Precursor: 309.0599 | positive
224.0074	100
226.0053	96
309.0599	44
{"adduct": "[M+H]+", "neutral_mass": "308.0524", "formula": "C14H17BrN2O", "smiles": "O=C(CN1CCc2cc(Br)ccc2C1)NC1CC1", "instrument": "Bruker timsTOF Pro 2", "collision_energy": "20 eV", "ccs": "167.1"}
